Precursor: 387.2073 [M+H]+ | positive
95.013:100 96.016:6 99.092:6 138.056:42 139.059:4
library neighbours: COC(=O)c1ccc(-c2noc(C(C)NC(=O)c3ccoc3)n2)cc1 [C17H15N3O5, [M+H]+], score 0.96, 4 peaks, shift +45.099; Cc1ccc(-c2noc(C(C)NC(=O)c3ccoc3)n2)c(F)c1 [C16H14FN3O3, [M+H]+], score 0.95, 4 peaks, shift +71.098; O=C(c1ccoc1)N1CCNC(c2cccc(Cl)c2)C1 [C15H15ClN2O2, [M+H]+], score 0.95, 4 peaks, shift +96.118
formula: C17H30N4O4S
groups: amide, tertiary amine, sulfonamide, piperazine, furan
smiles: CCCN(CCC)S(=O)(=O)N1CCN(CCNC(=O)c2ccco2)CC1
instrument: Bruker timsTOF Pro 2
collision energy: 60 eV
ccs: 196.1
